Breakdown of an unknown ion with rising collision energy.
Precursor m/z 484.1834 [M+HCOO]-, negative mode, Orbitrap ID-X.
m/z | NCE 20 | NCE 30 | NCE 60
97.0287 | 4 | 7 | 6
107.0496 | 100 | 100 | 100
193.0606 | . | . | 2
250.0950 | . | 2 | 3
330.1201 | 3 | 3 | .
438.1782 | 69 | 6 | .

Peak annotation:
438.1782 C22H24N5O5-, 107.0496 C7H7O-
Write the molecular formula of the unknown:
C22H25N5O5
Structure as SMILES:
Cc1ccccc1OCC(O)Cn1c(NCc2ccco2)nc2c1c(=O)n(C)c(=O)n2C
